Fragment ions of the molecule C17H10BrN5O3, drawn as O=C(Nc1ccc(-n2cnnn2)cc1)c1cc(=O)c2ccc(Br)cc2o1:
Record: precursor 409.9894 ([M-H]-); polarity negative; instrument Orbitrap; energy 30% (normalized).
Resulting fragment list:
above 30% of base peak: 78.9181 [Br-] 158.0346 184.0501 222.9383
5-30%: 131.0240 143.0127
below 5%: 381.9810
